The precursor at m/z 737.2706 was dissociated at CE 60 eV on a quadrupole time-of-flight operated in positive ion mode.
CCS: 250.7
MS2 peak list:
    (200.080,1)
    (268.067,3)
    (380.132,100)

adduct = [2M+Na]+
formula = C15H18F3N5O2
